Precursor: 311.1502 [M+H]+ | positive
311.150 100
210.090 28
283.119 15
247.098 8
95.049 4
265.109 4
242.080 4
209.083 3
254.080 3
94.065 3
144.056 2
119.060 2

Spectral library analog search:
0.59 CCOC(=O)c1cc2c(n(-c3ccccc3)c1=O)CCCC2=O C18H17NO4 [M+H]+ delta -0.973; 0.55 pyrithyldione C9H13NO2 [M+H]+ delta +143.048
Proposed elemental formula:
C17H18N4O2
Major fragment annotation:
283.119 C15H15N4O2+, 265.109 C15H13N4O+, 247.098 C15H11N4+
What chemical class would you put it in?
Organoheterocyclic compounds > Azoles > Triazoles
Write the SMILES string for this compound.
CCCc1c(C(=O)OCC)cnc2nc(-c3ccccc3)nn12
Which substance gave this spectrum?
ethyl 2-phenyl-7-propyl[1,2,4]triazolo[1,5-a]pyrimidine-6-carboxylate
MS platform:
Orbitrap ID-X
Collision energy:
merged NCE 15/20/45/60
